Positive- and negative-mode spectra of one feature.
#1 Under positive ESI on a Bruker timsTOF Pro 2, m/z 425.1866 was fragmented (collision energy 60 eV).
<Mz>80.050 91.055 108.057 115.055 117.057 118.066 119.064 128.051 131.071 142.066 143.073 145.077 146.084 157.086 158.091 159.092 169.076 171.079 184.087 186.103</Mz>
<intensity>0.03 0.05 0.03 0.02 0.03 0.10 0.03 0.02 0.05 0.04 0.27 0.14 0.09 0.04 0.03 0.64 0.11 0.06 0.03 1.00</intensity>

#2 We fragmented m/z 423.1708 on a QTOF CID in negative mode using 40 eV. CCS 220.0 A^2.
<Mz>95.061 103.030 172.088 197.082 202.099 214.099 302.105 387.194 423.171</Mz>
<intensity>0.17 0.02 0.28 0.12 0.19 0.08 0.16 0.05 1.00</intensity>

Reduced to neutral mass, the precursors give 424.1793 from 425.1866 as [M+H]+; 424.1781 from 423.1708 as [M-H]-.
Question: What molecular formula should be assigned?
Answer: C22H25ClN6O
Question: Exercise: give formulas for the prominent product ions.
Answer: from the [M-H]- precursor, 302.105 C17H12N5O-, 214.099 C12H12N3O-, 202.099 C11H12N3O-, 172.088 C10H10N3-, 95.061 C5H7N2-
Question: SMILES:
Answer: Cc1cc(C)n(-c2ccc(CNc3ncc(C(=O)N4CCCCC4)cc3Cl)cn2)n1
